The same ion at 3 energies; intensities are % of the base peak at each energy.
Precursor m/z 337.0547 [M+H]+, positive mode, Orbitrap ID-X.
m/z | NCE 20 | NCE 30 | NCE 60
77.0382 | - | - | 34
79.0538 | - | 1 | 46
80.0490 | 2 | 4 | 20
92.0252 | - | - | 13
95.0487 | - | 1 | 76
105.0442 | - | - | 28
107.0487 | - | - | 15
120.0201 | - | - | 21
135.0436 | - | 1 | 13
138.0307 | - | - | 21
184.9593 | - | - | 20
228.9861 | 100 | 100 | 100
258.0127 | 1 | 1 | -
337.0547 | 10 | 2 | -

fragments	228.9861 C9H10BrO2+; 184.9593 C7H6BrO+; 135.0436 C8H7O2+; 107.0487 C7H7O+; 105.0442 C6H5N2+; 80.0490 C5H6N+; 77.0382 C6H5+
formula	C15H17BrN2O2
smiles	COc1cc(CNCc2ccncc2)cc(Br)c1OC
